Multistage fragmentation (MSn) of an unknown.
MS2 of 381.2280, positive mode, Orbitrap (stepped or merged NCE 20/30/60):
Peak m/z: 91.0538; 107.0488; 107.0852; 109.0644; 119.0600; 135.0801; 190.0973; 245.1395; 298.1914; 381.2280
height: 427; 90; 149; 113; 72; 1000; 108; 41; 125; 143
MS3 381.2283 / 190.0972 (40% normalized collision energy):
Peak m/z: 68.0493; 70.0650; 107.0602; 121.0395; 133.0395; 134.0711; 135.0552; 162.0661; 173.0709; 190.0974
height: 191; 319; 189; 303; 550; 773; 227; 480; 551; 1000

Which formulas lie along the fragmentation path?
C22H29N4O2+, minus C12H17NO gives C10H12N3O+
adduct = [M+H]+
formula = C22H28N4O2
smiles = CCOc1ccccc1CNC1CCN(c2ccc(C(=O)NC3CC3)cn2)C1
name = N-CYCLOPROPYL-6-(3-{[(2-ETHOXYPHENYL)METHYL]AMINO}PYRROLIDIN-1-YL)PYRIDINE-3-CARBOXAMIDE
